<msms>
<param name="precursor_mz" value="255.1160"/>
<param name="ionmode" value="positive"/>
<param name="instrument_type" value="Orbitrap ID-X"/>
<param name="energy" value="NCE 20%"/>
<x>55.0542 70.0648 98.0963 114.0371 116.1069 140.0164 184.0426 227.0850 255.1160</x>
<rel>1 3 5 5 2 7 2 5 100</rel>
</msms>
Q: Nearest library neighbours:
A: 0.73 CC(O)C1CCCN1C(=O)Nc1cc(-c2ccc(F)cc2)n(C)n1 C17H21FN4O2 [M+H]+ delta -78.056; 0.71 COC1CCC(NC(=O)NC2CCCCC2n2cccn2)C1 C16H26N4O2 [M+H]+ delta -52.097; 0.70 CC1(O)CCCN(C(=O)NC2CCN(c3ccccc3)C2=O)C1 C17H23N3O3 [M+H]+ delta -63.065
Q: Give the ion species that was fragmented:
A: [M+H]+
Q: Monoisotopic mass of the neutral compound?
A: 254.1089
Q: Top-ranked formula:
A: C12H18N2O2S
Q: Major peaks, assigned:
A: 227.0850 C10H15N2O2S+; 140.0164 C6H6NOS+; 114.0371 C5H8NS+; 98.0963 C6H12N+; 70.0648 C4H8N+
Q: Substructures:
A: amide; alcohol; thiazole
Q: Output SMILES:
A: Cc1nc(C)c(C(=O)N(CCO)C2CCC2)s1
